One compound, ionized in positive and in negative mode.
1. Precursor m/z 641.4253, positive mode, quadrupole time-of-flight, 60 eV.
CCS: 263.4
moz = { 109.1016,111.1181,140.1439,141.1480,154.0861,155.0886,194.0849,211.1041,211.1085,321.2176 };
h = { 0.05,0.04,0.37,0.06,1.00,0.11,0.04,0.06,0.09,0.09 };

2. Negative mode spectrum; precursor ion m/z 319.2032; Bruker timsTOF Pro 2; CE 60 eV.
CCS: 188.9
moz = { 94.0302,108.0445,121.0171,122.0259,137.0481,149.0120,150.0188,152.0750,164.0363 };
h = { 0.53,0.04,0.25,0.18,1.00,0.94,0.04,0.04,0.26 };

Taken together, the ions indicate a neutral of 320.2090 from 641.4253 as [2M+H]+; 320.2105 from 319.2032 as [M-H]-.
Molecular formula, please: C18H28N2O3
Exercise: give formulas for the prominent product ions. from the [M-H]- precursor, 164.0363 C8H6NO3-; 137.0481 C7H7NO2-; 108.0445 C6H6NO-; 94.0302 C5H4NO-
Structure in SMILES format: C(NC1CCC(C)C(C)C1)C(=O)Nc1cc(OC)cc(OC)c1
